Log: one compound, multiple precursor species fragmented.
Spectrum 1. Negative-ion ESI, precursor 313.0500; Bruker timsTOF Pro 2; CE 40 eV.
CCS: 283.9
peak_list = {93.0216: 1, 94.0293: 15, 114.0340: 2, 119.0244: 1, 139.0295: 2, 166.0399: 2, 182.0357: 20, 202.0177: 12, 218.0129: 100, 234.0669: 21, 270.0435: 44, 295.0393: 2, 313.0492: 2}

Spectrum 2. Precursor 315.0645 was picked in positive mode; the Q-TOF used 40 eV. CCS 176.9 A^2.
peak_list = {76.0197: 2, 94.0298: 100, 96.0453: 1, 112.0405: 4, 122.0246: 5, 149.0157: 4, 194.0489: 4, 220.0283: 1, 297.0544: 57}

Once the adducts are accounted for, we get 314.0573 from 313.0500 as [M-H]-; 314.0572 from 315.0645 as [M+H]+.
FORMULA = C15H11ClN4O2
FRAGMENTS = from the [M+H]+ precursor, 297.0544 C15H10ClN4O+; 194.0489 C9H9ClN3+; 122.0246 C6H4NO2+; 94.0298 C5H4NO+
SMILES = O=C(Nc1cc(-c2cccc(Cl)c2)n[nH]1)c1cc(O)ccn1
